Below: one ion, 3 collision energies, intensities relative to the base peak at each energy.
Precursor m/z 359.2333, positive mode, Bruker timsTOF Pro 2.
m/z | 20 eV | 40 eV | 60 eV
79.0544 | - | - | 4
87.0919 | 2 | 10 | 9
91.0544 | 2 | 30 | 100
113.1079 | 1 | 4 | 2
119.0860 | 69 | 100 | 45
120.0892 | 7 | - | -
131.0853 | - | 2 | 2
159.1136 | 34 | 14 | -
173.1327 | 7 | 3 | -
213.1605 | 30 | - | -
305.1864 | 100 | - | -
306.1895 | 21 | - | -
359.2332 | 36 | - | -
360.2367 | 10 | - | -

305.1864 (C17H25N2O3+) dominates at low energy and 91.0544 (C7H7+) at high energy.
By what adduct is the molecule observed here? [M+H]+
Fragmentation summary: 305.1864 C17H25N2O3+, 213.1605 C11H21N2O2+, 159.1136 C7H15N2O2+, 119.0860 C9H11+, 91.0544 C7H7+, 87.0919 C4H11N2+
Which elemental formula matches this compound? C21H30N2O3
Annotated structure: CC(OCC1CC1)C(=O)N1CCN(C(=O)C(C)(C)c2ccccc2)CC1
